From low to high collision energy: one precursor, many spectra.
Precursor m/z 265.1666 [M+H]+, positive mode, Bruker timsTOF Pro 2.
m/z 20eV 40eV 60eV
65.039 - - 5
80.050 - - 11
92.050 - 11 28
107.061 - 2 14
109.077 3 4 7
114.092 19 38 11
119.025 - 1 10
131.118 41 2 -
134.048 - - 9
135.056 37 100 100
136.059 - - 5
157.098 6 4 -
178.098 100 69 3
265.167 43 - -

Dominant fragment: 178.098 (C9H12N3O+) at low energy, 135.056 (C7H7N2O+) at high energy.
FRAGMENTS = 178.098 C9H12N3O+; 135.056 C7H7N2O+; 131.118 C6H15N2O+; 114.092 C6H12NO+; 107.061 C6H7N2+; 92.050 C6H6N+; 80.050 C5H6N+
FORMULA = C13H20N4O2
SMILES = Cc1cnccc1NC(=O)NCCN1CCOCC1
NAME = 3-(3-methylpyridin-4-yl)-1-[2-(morpholin-4-yl)ethyl]urea
